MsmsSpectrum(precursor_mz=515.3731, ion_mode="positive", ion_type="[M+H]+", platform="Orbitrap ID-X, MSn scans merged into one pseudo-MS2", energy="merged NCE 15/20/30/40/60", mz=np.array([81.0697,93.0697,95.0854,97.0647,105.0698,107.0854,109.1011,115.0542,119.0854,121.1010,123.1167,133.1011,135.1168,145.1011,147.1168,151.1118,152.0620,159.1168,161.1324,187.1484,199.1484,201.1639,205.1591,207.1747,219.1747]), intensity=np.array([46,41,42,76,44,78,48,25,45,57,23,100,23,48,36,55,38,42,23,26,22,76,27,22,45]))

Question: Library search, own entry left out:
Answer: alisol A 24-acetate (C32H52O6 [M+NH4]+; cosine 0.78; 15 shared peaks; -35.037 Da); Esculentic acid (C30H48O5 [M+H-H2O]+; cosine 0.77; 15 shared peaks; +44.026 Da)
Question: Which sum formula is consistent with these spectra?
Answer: C32H50O5
Question: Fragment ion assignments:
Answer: 201.1639 C15H21+; 151.1118 C10H15O+; 145.1011 C11H13+; 133.1011 C10H13+; 121.1010 C9H13+; 109.1011 C8H13+; 107.0854 C8H11+; 97.0647 C6H9O+
Question: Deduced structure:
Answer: CC(=O)OC(CC(C)C1=C2CC(O)C3C4(C)CCC(=O)C(C)(C)C4CCC3(C)C2(C)CC1)C1OC1(C)C
Question: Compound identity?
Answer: Alisol B 23-acetate
Question: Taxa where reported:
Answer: Alisma plantago-aquatica, Alisma lanceolatum
